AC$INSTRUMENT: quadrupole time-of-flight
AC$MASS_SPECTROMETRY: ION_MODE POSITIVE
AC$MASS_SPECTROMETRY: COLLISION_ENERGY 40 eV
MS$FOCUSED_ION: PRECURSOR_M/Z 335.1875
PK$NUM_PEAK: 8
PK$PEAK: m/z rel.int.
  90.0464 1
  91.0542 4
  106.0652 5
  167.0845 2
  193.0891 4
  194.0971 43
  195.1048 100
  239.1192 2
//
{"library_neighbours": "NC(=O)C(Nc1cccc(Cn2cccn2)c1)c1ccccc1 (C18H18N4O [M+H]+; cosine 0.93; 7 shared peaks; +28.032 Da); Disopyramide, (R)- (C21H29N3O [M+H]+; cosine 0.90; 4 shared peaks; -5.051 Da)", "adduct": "[M+H]+", "formula": "C20H22N4O", "diagnostic_ions": "91.0542 = benzyl/tropylium", "smiles": "Cc1cc(C)n(Cc2cccc(NC(C(N)=O)c3ccccc3)c2)n1"}
